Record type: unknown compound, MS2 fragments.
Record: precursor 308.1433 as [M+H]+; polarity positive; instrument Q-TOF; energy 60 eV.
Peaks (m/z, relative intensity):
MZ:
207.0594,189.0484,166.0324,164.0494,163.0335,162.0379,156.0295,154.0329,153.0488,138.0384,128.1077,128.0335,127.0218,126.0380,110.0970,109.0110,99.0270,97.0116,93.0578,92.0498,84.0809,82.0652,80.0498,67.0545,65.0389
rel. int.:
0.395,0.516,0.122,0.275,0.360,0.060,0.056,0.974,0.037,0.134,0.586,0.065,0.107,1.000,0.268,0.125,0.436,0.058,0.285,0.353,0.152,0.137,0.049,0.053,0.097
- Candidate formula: C15H21N3O2S
- Which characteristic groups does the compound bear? alcohol; tertiary amine; piperidine; thiophene; pyrimidine
- Deduced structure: Cc1sc2nc(C(C)N3CCCC(O)C3)[nH]c(=O)c2c1C
